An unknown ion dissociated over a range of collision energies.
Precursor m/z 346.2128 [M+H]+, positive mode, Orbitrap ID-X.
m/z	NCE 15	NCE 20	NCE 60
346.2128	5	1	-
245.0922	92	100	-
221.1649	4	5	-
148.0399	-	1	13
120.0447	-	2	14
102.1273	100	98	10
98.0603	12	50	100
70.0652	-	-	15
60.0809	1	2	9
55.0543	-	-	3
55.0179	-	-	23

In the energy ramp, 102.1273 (C6H16N+) starts as the base peak and 98.0603 (C5H8NO+) ends as it.
fragments: 245.0922 C13H13N2O3+; 148.0399 C8H6NO2+; 120.0447 C7H6NO+; 102.1273 C6H16N+; 98.0603 C5H8NO+; 70.0652 C4H8N+; 55.0179 C3H3O+
formula: C19H27N3O3
smiles: CCCN(C(=O)c1ccccc1NC(=O)C1CCCC(=O)N1)C(C)C
